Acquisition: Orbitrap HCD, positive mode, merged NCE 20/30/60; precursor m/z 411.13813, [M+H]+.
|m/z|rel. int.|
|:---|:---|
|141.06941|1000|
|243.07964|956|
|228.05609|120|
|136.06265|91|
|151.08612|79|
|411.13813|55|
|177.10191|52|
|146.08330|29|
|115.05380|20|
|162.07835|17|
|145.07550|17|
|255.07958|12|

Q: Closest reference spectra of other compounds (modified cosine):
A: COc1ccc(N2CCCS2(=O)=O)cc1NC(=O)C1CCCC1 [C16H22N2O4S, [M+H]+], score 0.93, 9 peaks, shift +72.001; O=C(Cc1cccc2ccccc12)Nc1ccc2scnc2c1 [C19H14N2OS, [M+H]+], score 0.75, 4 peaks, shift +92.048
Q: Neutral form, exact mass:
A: 410.1300
Q: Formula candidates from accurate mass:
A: C22H22N2O4S (+2.0 ppm), C20H24FO6P (+3.4 ppm), C16H30ClF3O2S2 (-4.7 ppm); 100 CHNOPSFCl formulas within 5 ppm
Q: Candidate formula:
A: C22H22N2O4S
Q: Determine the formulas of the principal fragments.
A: 243.07964 C10H15N2O3S+, 228.05609 C9H12N2O3S+, 177.10191 C10H13N2O+, 151.08612 C8H11N2O+, 136.06265 C7H8N2O+
Q: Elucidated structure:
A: COc1ccc(N2CCCS2(=O)=O)cc1NC(=O)Cc1cccc2ccccc12
